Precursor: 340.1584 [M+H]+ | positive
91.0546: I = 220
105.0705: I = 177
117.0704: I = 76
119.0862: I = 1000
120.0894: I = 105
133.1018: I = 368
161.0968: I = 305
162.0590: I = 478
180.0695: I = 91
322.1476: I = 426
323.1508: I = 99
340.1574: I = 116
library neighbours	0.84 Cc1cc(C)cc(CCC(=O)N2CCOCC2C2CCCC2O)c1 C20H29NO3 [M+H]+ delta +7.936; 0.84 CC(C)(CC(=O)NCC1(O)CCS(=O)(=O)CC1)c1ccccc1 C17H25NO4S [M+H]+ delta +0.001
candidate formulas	C10H25N7O2S2 (0.0 ppm), C10H22F5N5S (-1.4 ppm), C17H25NO4S (+2.0 ppm), C10H19F6N5O (+5.1 ppm), C13H21N7O2S (+10.0 ppm); 42 CHNOPSFCl formulas within 10 ppm
formula	C17H25NO4S
neutral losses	H2O (water) to 322.1476
diagnostic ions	91.0546 = benzyl/tropylium
smiles	CCc1ccc(CCC(=O)NCC2(O)CCS(=O)(=O)CC2)cc1
name	3-(4-ethylphenyl)-N-[(4-hydroxy-1,1-dioxo-1lambda6-thian-4-yl)methyl]propanamide
instrument	Bruker timsTOF Pro 2
collision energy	stepped 20/40/60 eV
ccs	177.7
